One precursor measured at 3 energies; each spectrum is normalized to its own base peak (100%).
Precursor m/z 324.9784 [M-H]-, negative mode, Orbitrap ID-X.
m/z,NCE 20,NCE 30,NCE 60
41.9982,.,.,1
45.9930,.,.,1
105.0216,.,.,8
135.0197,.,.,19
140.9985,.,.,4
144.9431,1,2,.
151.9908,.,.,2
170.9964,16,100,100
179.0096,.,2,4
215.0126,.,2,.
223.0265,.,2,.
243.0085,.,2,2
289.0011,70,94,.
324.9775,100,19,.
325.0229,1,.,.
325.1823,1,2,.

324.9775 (C13H7Cl2N2O4-) dominates at low energy and 170.9964 (C6H4ClN2O2-) at high energy.
Deduce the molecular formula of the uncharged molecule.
C13H8Cl2N2O4
Chemical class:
Benzenoids > Benzene and substituted derivatives > Anilides
Assigned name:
niclosamide
SMILES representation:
O=C(Nc1ccc([N+](=O)[O-])cc1Cl)c1cc(Cl)ccc1O
